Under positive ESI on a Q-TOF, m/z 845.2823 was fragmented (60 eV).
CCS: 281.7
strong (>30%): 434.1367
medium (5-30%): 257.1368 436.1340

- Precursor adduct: [2M+Na]+
- Exact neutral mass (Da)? 411.1462
- Neutral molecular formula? C21H22ClN5O2
- What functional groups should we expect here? amide; benzene ring; indole; piperidine; aryl chloride
- Write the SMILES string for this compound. O=C(c1cc2ccc(Cl)cc2[nH]1)N1CCCC(n2ncc(N3CCC3)cc2=O)C1
